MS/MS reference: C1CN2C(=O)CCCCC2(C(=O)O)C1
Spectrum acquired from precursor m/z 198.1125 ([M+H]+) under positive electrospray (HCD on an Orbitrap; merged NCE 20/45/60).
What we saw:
198.1123 (100, C10H16NO3+), 152.1069 (42, C9H14NO+), 67.0540 (15, C5H7+), 124.1120 (15, C8H14N+), 96.0806 (13, C6H10N+), 110.0963 (9, C7H12N+), 109.1011 (8, C8H13+), 134.0964 (7, C9H12N+), 81.0697 (5, C6H9+), 79.0540 (5, C6H7+), 83.0727 (4, C5H9N+), 109.0885 (4, C7H11N+), 170.1176 (3, C9H16NO2+), 107.0854 (3, C8H11+), 82.0649 (2, C5H8N+)
